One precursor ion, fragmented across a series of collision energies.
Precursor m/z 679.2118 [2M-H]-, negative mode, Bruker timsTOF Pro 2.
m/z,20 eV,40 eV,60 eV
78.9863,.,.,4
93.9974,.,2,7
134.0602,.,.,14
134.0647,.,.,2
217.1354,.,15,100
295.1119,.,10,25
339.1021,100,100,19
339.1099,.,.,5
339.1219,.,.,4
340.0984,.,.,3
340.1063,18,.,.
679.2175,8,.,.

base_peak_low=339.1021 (C15H19N2O5S-); base_peak_high=217.1354 (C13H17N2O-)
{"fragments": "339.1021 C15H19N2O5S-, 295.1119 C14H19N2O3S-, 217.1354 C13H17N2O-, 134.0602 C8H8NO-", "formula": "C15H20N2O5S", "smiles": "Cc1cc(C(=O)O)cc(C(=O)NCC2CCN(S(C)(=O)=O)C2)c1"}
